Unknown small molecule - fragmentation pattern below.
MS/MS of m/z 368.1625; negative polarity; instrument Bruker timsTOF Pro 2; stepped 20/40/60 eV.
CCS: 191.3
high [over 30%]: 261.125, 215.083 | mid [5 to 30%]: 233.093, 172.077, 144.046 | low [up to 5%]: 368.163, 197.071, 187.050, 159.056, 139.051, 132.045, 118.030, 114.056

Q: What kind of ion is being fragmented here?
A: [M-H]-
Q: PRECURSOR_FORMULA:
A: C20H22N3O4-
Q: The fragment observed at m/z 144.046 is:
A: C9H6NO-
Q: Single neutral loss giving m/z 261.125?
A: C6H5NO
Q: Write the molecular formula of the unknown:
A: C20H23N3O4
Q: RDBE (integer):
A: 11
Q: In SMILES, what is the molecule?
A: CCOc1ccccc1C(=O)N1CCCC1C(=O)NCc1ccc(O)nc1
